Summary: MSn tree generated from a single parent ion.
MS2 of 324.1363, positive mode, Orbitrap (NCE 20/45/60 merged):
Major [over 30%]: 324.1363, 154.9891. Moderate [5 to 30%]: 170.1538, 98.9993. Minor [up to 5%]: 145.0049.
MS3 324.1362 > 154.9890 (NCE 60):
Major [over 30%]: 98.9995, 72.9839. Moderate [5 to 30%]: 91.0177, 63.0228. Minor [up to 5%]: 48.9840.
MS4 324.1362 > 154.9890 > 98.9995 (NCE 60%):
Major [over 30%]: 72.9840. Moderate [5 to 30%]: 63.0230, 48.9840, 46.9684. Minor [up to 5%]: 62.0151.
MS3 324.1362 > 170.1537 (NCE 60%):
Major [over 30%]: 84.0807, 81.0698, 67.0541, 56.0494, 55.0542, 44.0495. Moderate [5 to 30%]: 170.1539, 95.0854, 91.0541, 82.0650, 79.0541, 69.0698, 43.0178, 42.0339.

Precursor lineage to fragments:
C17H23ClNO3+ -(C10H19NO)-> C7H4ClO2+ -(C2O2)-> C5H4Cl+
C17H23ClNO3+ -(C7H3ClO2)-> C10H20NO+
Question: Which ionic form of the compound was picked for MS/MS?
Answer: [M+H]+
Question: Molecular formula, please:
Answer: C17H22ClNO3
Question: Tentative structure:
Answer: O=C(c1ccc(O)c(Cl)c1)N1CCC(C2CCOCC2)CC1
